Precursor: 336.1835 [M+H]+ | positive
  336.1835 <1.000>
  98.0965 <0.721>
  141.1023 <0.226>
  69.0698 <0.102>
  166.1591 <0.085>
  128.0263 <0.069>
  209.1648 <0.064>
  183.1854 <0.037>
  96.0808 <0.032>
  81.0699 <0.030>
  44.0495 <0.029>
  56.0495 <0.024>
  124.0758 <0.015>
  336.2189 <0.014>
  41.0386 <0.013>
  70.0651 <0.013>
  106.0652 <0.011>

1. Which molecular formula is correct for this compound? C18H26ClN3O
2. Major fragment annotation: 166.1591 C11H20N+; 141.1023 C7H13N2O+; 128.0263 C6H7ClN+; 98.0965 C6H12N+; 69.0698 C5H9+
3. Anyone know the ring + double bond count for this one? 7
4. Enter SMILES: O=C(NCC1CCN(C2CCCC2)CC1)Nc1ccccc1Cl
5. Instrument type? Orbitrap ID-X, MSn scans merged into one pseudo-MS2
6. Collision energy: merged NCE 15/20/40/45/60
